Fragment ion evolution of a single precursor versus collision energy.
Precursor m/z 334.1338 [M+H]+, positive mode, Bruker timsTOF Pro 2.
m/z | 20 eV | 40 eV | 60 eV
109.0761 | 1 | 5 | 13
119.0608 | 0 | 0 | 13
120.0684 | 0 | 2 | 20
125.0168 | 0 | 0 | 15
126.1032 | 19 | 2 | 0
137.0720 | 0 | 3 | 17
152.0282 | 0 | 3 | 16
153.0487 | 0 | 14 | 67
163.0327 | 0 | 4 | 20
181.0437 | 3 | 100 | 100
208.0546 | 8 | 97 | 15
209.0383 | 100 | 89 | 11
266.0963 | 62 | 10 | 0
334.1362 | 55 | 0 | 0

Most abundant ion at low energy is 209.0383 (C9H9N2O2S+); at high energy it is 181.0437 (C8H9N2OS+).
Q: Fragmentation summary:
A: 266.0963 C12H16N3O2S+; 209.0383 C9H9N2O2S+; 208.0546 C9H10N3OS+; 181.0437 C8H9N2OS+; 163.0327 C8H7N2S+; 153.0487 C7H9N2S+; 152.0282 C6H6N3S+; 137.0720 C7H9N2O+
Q: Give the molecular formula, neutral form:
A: C15H19N5O2S
Q: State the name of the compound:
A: 2-[2-(2-oxopyrrolidin-1-yl)-1,3-thiazol-4-yl]-N-[1-(1H-pyrazol-1-yl)propan-2-yl]acetamide
Q: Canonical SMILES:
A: CC(Cn1cccn1)NC(=O)Cc1csc(N2CCCC2=O)n1
